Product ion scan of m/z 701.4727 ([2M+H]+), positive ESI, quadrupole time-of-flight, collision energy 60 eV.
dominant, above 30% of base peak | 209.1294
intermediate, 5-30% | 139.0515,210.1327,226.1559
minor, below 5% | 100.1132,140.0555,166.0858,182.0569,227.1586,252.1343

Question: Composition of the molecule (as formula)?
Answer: C18H30N4O3
Question: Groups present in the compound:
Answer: amide; urea
Question: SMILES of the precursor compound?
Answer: CCC(CC)c1cc(C(=O)NCCNC(=O)NC2CCCCC2)on1
